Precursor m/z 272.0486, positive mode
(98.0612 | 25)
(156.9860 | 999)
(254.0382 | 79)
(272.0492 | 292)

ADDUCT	[M+H]+
CANDIDATE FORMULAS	C12H11ClFNO3 (+0.6 ppm), C8H10ClN7S (+2.3 ppm), C11H8F3N3S (+8.2 ppm), C10H10ClF4NO (+9.7 ppm); 32 CHNOPSFCl formulas within 10 ppm
FORMULA	C12H11ClFNO3
SMILES	c1cc(C(=O)N2CCC(C(=O)O)C2)c(F)cc1Cl
INSTRUMENT	Bruker timsTOF Pro 2
COLLISION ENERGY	20 eV
CCS	155.8
